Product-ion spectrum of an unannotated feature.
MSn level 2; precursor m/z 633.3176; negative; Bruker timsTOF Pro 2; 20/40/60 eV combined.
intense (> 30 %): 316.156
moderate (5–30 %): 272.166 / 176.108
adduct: [2M-H]-
formula: C18H23NO4
smiles: O=C(O)C1CCC(C(=O)Nc2cccc(COCC3CC3)c2)C1
